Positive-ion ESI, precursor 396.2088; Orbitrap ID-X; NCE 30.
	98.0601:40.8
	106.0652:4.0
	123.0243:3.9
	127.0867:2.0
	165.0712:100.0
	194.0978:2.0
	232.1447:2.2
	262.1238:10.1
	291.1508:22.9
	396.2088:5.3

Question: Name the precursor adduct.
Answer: [M+H]+
Question: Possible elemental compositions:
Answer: C17H31ClF5NO (+0.2 ppm), C23H26FN3O2 (+1.6 ppm), C16H34N3O4PS (+1.9 ppm); 33 CHNOPSFCl formulas within 5 ppm
Question: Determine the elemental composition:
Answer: C23H26FN3O2
Question: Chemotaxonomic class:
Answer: Organic oxygen compounds > Organooxygen compounds > Carbonyl compounds
Question: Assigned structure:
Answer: O=C(CCCN1CCC2(CC1)C(=O)NCN2c1ccccc1)c1ccc(F)cc1
Question: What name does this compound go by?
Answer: spiperone
